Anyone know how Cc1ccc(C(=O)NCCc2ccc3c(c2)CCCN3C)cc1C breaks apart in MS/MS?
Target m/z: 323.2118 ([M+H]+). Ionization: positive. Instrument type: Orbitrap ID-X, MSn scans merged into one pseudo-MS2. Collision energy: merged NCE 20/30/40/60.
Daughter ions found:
tall [30-100%]:
133.0647 [C9H9O+] / 146.0963 [C10H12N+] / 174.1275 [C12H16N+]
medium [5-30%]:
77.0385 [C6H5+] / 79.0541 / 95.0490 / 103.0541 [C8H7+] / 105.0697 [C8H9+] / 123.0802 / 130.0650 [C9H8N+] / 131.0729 [C9H9N+] / 159.1040 [C11H13N+] / 172.1121 [C12H14N+] / 173.1201 [C12H15N+] / 323.2124 [C21H27N2O+]
short [0-5%]:
51.0229 [C4H3+] / 133.0756 / 144.0807 [C10H10N+] / 158.0963 [C11H12N+]
